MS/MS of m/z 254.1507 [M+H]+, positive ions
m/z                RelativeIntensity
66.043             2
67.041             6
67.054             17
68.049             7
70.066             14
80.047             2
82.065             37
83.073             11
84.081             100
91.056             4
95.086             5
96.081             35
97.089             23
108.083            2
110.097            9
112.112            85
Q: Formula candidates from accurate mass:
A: C12H19N3O3 (+3.1 ppm), C10H24NO4P (-3.4 ppm), C12H19F4N (-7.7 ppm); 8 CHNOPSFCl formulas within 10 ppm
Q: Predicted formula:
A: C12H19N3O3
Q: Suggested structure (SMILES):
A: Cc1nocc1NC(=O)N1CCCCC1C(C)O
Q: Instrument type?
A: Bruker timsTOF Pro 2
Q: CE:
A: 60 eV
Q: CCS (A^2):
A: 156.7
